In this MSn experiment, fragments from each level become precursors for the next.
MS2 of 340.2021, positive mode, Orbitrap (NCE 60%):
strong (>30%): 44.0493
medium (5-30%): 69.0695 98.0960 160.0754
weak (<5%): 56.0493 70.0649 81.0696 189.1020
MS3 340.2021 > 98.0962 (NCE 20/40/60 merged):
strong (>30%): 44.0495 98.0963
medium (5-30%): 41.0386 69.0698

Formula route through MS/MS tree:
C20H26N3O2+ -(C14H14N2O2)-> C6H12N+
1. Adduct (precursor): [M+H]+
2. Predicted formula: C20H25N3O2
3. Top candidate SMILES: Cc1cc(C)cc(NC(=O)N2CCCC(COc3ccncc3)C2)c1
